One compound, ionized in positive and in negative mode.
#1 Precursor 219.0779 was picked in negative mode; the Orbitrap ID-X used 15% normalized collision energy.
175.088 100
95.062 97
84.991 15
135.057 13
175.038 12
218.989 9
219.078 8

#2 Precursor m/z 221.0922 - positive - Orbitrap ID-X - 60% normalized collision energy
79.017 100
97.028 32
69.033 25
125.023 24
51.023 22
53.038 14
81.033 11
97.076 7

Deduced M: 220.0852 from 219.0779 as [M-H]-; 220.0849 from 221.0922 as [M+H]+.
{"formula": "C11H12N2O3", "fragments": "from the [M-H]- precursor, 175.088 C10H11N2O-, 95.062 C5H7N2-", "smiles": "Cc1cc(C)n(Cc2ccc(C(=O)O)o2)n1"}
